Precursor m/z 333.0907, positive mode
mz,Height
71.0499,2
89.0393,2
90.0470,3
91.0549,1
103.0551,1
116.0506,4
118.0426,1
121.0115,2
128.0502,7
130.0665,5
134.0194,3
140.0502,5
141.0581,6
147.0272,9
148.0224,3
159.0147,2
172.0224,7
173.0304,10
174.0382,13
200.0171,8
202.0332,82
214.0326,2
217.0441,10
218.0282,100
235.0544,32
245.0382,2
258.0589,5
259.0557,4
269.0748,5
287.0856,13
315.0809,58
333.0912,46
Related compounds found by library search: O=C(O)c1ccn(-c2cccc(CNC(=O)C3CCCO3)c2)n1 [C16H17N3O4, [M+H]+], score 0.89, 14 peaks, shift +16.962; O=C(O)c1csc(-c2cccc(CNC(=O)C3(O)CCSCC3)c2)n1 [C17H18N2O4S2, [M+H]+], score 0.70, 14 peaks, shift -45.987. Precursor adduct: [M+H]+. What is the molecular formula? C16H16N2O4S. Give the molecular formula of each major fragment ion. 315.0809 C16H15N2O3S+; 235.0544 C11H11N2O2S+; 218.0282 C11H8NO2S+; 202.0332 C11H8NOS+; 174.0382 C10H8NS+. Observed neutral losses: H2O (water) to 315.0809. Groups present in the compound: carboxylic acid; amide; benzene ring; thiazole. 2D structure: c1(C(=O)O)csc(-c2cccc(CNC(=O)C3CCCO3)c2)n1. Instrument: Bruker timsTOF Pro 2. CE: stepped 20/40/60 eV. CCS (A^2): 178.3.
